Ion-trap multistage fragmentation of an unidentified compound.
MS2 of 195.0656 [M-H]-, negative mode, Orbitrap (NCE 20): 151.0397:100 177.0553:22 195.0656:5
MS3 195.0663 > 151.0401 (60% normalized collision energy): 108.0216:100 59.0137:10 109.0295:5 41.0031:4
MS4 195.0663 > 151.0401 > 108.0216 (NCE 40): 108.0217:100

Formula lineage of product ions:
C10H11O4- -(C2H4O)-> C8H7O3- -(C2H3O)-> C6H4O2-
FORMULA: C10H12O4
CLASS: Carbonyl compounds
SMILES: CC(O)CC(=O)c1cc(O)ccc1O
